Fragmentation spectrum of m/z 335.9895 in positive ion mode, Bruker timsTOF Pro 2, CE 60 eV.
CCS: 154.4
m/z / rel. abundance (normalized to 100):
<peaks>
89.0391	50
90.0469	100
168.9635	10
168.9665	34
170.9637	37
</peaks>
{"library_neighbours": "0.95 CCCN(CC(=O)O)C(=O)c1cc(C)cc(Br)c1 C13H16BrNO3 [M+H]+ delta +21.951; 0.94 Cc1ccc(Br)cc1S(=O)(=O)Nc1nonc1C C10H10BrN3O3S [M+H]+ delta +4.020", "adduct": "[M+H]+", "formula": "C11H14BrNO4S", "fragments": "168.9635 C7H6Br+; 90.0469 C7H6+; 89.0391 C7H5+", "name": "3-(N-methyl-2-bromo-3-methylbenzenesulfonamido)propanoic acid", "smiles": "Cc1cccc(S(=O)(=O)N(C)CCC(=O)O)c1Br"}
